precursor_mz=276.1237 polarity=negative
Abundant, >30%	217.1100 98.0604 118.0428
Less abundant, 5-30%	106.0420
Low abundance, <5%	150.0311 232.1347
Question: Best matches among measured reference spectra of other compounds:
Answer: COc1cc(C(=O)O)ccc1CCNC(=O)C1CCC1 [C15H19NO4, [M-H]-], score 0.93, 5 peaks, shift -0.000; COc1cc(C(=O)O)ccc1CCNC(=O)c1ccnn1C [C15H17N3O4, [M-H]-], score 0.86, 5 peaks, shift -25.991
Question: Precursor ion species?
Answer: [M-H]-
Question: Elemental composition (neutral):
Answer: C15H19NO4
Question: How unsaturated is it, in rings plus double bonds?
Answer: 7
Question: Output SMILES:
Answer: COc1cc(C(=O)O)ccc1CCNC(=O)C1(C)CC1
Question: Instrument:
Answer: Bruker timsTOF Pro 2
Question: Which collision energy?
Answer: 40 eV
Question: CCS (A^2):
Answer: 178.9
